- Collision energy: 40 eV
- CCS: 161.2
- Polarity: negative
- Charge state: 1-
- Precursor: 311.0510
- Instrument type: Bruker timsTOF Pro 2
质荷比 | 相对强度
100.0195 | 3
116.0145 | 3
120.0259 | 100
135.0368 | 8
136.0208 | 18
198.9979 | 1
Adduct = [M-H]-
Neutral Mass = 312.0580
Candidate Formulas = C14H17O4PS (-0.8 ppm), C13H13FN2O4S (+0.9 ppm), C9H16ClF3O6 (-1.5 ppm), C12H15ClF2O5 (+2.1 ppm); 78 CHNOPSFCl formulas within 10 ppm
Formula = C13H13FN2O4S
Precursor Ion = C13H12FN2O4S-
Fragments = 120.0259 C7H3FN-
Smiles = CC1(C(=O)O)CCCN1S(=O)(=O)c1cccc(F)c1C#N
